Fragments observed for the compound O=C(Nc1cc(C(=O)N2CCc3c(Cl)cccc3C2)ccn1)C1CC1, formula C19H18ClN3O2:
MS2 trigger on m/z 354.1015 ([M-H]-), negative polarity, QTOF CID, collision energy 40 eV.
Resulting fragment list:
n         MZ        Abund %   Ion
1         93.0462   34        C5H5N2-
2         119.0250  4         C6H3N2O-
3         159.0571  2         C9H7N2O-
4         160.0656  8
5         161.0722  100       C9H9N2O-
6         164.0263  3
7         178.0432  4         C10H9ClN-
8         192.0225  7         C10H7ClNO-
9         250.0997  3
10        269.0493  21        C15H10ClN2O-
11        286.0757  14        C15H13ClN3O-
12        287.0609  3
13        326.1069  3         C18H17ClN3O-
14        327.0921  3         C18H16ClN2O2-
15        354.1024  25        C19H17ClN3O2-
CCS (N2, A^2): 186.4
